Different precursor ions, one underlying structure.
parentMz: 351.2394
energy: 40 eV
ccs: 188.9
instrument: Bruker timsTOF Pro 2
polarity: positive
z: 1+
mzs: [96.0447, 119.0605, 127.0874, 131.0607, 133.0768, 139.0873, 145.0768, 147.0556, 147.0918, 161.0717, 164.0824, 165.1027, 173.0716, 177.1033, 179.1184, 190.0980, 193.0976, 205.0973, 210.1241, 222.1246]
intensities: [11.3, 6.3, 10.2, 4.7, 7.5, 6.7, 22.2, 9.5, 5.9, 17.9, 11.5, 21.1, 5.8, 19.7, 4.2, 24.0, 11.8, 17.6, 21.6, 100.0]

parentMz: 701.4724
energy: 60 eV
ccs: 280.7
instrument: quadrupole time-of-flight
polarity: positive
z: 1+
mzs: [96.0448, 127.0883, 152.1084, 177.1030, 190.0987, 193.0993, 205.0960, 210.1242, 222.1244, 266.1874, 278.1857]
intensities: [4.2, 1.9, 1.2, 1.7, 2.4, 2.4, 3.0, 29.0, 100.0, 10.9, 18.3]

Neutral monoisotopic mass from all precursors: 350.2321 from 351.2394 as [M+H]+, 350.2326 from 701.4724 as [2M+H]+.
{"formula": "C18H30N4O3", "fragments": "from the [2M+H]+ precursor, 278.1857 C15H24N3O2+; 266.1874 C14H24N3O2+; 222.1244 C11H16N3O2+; 210.1242 C10H16N3O2+; 96.0448 C5H6NO+", "smiles": "CCC(=O)NCC1CC(=O)N(C(C)(C)C)C1c1cnn(CCOC)c1", "name": "N-{[(2R,3S)-1-tert-butyl-2-[1-(2-methoxyethyl)-1H-pyrazol-4-yl]-5-oxopyrrolidin-3-yl]methyl}propanamide"}
